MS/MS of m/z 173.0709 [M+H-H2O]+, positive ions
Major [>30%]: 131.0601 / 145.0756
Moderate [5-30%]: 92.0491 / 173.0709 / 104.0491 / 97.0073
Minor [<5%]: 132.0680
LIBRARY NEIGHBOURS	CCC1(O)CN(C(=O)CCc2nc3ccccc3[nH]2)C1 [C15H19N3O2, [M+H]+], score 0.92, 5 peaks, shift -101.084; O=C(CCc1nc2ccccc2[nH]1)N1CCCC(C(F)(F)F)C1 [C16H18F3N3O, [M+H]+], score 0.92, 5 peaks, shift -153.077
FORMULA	C10H10N2O2
GROUPS	carboxylic acid; benzene ring; imidazole
SMILES	O=C(O)CCc1nc2ccccc2[nH]1
NAME	Procodazole
INSTRUMENT	Orbitrap ID-X
COLLISION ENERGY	NCE 45%
